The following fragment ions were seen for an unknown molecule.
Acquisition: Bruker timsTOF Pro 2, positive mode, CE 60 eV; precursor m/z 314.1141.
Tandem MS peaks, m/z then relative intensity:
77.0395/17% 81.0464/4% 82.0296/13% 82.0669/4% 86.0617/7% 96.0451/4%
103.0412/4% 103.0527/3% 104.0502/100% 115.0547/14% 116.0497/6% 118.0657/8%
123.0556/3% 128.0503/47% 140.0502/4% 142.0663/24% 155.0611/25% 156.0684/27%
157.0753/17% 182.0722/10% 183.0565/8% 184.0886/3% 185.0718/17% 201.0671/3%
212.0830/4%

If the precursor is [M+H]+, then M = 314.1141 - 1.0073 = 313.1068 Da.
A 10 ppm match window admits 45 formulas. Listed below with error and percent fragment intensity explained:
C16H15N3O4 +1.8 ppm, 94%
C10H16N7O3P +5.1 ppm, 95%
C9H12FN9O3 +6.7 ppm, 95%
Candidate C16H15N3O4 preferred (+1.8 ppm, RDBE 11); candidates such as C10H16N7O3P achieve the same coverage only with more heteroatom kinds.
Fragment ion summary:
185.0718 C11H9N2O+, loss of C5H7NO3
183.0565 C11H7N2O+, loss of C5H9NO3
182.0722 C11H8N3+, loss of C5H8O4
157.0753 C10H9N2+, loss of C6H7NO4
156.0684 C10H8N2+, loss of C6H8NO4
155.0611 C10H7N2+, loss of C6H9NO4
86.0617 C4H8NO+, loss of C12H8N2O3
82.0296 C4H4NO+, loss of C12H12N2O3
77.0395 C6H5+, loss of C10H11N3O4; phenyl
Substructure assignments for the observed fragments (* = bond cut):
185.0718 *C(=O)c1cnc(-c2ccccc2)nc1
183.0565 *C(=O)c1cnc(-c2ccccc2)nc1
157.0753 *c1cnc(-c2ccccc2)nc1
156.0684 *c1cnc(-c2ccccc2)nc1
Assigned: 4-(2-phenylpyrimidine-5-carbonyl)morpholine-2-carboxylic acid / C16H15N3O4 / O=C(O)C1CN(C(=O)c2cnc(-c3ccccc3)nc2)CCO1
